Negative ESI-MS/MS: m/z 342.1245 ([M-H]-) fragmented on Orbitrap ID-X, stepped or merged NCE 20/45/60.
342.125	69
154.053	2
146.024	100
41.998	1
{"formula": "C21H17N3O2", "smiles": "c1ccc2c(c1)C(=O)N(CCCCc1c[nH]c3ccc(C#N)cc13)C2=O"}
